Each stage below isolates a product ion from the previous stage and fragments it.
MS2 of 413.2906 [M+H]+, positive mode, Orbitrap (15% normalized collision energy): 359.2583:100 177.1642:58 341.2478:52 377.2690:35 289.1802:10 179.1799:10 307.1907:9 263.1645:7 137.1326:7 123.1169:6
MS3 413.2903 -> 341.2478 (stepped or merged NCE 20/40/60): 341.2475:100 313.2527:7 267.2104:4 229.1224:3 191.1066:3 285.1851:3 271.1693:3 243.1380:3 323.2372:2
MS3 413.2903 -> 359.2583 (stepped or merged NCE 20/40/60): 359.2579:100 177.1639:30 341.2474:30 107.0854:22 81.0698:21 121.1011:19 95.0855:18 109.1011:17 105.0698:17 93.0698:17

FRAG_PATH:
C23H41O6+ -(H8O4)-> C23H33O2+
C23H41O6+ -(H6O3)-> C23H35O3+
FORMULA: C23H40O6
SMILES: CC(=CC(C)CC(CO)CC(C)CC(C)C(C)O)C=C(CC(C)C(=O)O)C(=O)O
